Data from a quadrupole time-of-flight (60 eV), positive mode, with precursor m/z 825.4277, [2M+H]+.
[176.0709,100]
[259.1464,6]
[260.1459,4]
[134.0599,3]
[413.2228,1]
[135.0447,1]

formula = C22H28N4O4
smiles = CC(=O)Nc1cccc(C(=O)N2CCCCC2c2nnc(C3CCOCC3)o2)c1C
name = N-(2-methyl-3-{2-[5-(oxan-4-yl)-1,3,4-oxadiazol-2-yl]piperidine-1-carbonyl}phenyl)acetamide
